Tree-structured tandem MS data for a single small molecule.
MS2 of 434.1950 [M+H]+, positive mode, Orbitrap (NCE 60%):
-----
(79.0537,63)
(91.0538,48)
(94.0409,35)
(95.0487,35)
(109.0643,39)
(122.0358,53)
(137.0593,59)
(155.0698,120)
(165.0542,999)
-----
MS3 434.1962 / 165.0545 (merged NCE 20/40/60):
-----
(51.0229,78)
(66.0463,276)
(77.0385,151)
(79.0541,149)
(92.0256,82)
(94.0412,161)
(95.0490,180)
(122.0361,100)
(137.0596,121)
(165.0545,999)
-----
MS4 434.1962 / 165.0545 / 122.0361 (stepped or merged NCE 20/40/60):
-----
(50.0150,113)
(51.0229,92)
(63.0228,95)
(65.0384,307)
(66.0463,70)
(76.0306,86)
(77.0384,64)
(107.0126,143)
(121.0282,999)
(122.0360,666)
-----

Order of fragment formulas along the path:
C26H28NO5+, minus C17H19NO2 gives C9H9O3+, minus C2H3O gives C7H6O2+
Question: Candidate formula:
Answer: C26H27NO5
Question: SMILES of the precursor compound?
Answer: c1cc(C(=O)N2CCc3cc(OC)c(OC)cc3C2c2ccccc2)cc(OC)c1OC
